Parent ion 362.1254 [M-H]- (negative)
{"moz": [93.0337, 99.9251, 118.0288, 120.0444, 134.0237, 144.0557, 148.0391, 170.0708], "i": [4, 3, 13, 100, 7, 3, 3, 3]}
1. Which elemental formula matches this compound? C19H17N5O3
2. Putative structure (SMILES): Cn1nc(-c2cccnc2)cc1CNC(=O)Cn1c(=O)oc2ccccc21
3. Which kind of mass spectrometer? Orbitrap ID-X
4. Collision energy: NCE 60
